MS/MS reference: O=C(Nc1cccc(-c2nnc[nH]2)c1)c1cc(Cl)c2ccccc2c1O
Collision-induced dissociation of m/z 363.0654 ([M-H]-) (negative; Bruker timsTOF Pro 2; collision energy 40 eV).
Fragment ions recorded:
Dominant, 30-100%:
159.0678
Intermediate, 5-30%:
177.0115; 363.0651; 185.0470; 321.0431
Minor, 0-5%:
131.0616; 335.0590; 202.0066
Ion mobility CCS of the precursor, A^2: 184.7
